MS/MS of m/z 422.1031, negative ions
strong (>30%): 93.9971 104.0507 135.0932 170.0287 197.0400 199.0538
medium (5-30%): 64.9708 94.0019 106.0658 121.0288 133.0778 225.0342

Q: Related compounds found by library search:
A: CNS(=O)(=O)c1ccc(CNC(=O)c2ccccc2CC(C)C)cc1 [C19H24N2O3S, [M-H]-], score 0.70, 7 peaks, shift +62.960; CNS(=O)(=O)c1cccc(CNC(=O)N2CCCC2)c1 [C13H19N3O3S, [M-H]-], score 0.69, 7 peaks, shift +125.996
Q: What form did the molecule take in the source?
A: [M+HCOO]-
Q: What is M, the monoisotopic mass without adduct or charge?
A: 377.1045
Q: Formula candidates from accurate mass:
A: C16H25FNO2PS2 (+0.2 ppm), C17H19N3O5S (+0.9 ppm), C14H26ClF2NO2S2 (-3.3 ppm), C12H20ClF4N5S (-4.0 ppm), C13H12F5N7O (+6.8 ppm); 123 CHNOPSFCl formulas within 10 ppm
Q: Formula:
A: C17H19N3O5S
Q: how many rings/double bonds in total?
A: 10
Q: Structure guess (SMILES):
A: c1c(CNC(=O)NCc2ccc3c(c2)OCO3)cccc1S(=O)(=O)NC
Q: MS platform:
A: Bruker timsTOF Pro 2
Q: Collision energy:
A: 60 eV
Q: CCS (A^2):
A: 193.5
